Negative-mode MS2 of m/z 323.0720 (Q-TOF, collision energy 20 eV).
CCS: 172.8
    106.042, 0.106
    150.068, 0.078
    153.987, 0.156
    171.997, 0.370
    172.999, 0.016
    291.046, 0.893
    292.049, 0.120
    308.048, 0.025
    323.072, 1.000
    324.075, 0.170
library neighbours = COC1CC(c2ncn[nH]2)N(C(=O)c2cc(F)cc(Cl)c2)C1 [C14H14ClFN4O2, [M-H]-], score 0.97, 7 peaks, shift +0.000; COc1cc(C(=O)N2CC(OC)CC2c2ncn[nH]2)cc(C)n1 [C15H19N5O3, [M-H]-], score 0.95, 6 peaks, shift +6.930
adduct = [M-H]-
candidate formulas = C14H14ClFN4O2 (+1.1 ppm), C12H21O6PS (-1.1 ppm), C10H15F2N4O4P (-1.9 ppm), C7H16F3N4O5P (-5.4 ppm), C17H10F2N4O (-9.2 ppm); 86 CHNOPSFCl formulas within 10 ppm
formula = C14H14ClFN4O2
name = 5-[(2S,4R)-1-(3-chloro-4-fluorobenzoyl)-4-methoxypyrrolidin-2-yl]-1H-1,2,4-triazole
smiles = COC1CC(c2ncn[nH]2)N(C(=O)c2ccc(F)c(Cl)c2)C1
